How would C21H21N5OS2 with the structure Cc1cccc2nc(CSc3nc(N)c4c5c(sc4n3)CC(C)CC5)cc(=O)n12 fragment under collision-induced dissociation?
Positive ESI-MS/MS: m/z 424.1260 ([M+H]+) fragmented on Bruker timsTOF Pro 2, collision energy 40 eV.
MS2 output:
109.077 | 10%; 145.077 | 34%; 173.072 | 34%
300.105 | 12%; 316.058 | 100%; 362.144 | 9%
363.151 | 16%; 391.146 | 11%
